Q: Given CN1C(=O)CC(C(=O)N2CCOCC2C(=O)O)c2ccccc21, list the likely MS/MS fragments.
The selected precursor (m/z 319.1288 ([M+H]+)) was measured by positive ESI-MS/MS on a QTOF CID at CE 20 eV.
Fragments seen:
86.0605: 8 "C4H8NO+", 132.0661: 19 "C5H10NO3+",
160.0761: 100 "C10H10NO+", 188.0717: 8 "C11H10NO2+",
273.1244: 52 "C15H17N2O3+", 301.1187: 22 "C16H17N2O4+",
319.1294: 32 "C16H19N2O5+"
CCS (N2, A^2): 165.1
